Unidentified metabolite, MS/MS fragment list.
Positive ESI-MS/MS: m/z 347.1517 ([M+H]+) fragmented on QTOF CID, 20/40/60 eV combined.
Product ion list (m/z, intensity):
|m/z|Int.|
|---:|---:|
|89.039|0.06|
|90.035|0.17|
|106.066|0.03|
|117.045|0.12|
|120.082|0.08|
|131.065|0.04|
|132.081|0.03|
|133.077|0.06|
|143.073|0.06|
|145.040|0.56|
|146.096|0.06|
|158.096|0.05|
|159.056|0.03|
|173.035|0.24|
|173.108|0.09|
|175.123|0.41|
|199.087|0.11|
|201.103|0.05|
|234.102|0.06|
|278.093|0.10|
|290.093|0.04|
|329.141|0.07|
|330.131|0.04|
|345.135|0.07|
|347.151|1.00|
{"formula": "C20H18N4O2", "groups": "amide; tertiary amine; benzene ring", "smiles": "O=C(Nc1cccc2c1CN(C1CC1)C2)c1n[nH]c2ccccc2c1=O"}
